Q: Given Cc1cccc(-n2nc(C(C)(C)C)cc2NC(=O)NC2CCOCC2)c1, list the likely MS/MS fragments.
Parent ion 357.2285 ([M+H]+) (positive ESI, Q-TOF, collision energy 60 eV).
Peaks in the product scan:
256.145 146 C15H18N3O+
241.120 173
240.113 343 C14H14N3O+
230.165 211 C14H20N3+
226.097 174 C13H12N3O+
214.134 710 C13H16N3+
200.119 185
200.082 400 C11H10N3O+
174.103 999 C10H12N3+
159.083 131
157.076 192 C10H9N2+
147.092 501
133.076 439
132.068 740
130.065 410
120.081 576
CCS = 202.2
